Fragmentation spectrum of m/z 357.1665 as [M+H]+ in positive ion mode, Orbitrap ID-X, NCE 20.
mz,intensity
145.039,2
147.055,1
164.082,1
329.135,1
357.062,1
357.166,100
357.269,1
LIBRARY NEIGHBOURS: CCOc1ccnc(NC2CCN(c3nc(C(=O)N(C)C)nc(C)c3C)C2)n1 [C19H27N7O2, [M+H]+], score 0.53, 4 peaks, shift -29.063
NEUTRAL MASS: 356.1597
CANDIDATE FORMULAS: C13H24F3N4O2P (+0.9 ppm), C17H20N6O3 (-1.3 ppm), C16H28Cl2F2N2 (-1.5 ppm), C25H24S (-1.8 ppm), C14H21FN6O4 (-4.5 ppm); 37 CHNOPSFCl formulas within 5 ppm
FORMULA: C17H20N6O3
SMILES: CCn1c(C2CC(OC)CN2C(=O)c2ccc3nccn3c2)n[nH]c1=O
